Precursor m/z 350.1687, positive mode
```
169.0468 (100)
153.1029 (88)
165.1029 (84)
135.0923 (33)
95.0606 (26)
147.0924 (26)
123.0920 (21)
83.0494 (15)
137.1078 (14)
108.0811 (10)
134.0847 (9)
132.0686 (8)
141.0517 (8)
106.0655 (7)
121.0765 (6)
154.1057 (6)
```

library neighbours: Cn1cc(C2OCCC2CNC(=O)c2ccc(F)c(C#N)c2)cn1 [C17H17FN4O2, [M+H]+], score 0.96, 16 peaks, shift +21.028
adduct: [M+H]+
neutral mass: 349.1602
formula: C18H21F2N3O2
fragments: 169.0468 C9H7F2O+, 141.0517 C8H7F2+, 137.1078 C8H13N2+, 132.0686 C8H8N2+, 123.0920 C7H11N2+, 108.0811 C7H10N+, 95.0606 C5H7N2+, 83.0494 C5H7O+
smiles: Cn1cc(C2OCCC2CNC(=O)c2ccc(C(C)(F)F)cc2)cn1
instrument: Bruker timsTOF Pro 2
collision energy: 40 eV
ccs: 190.4
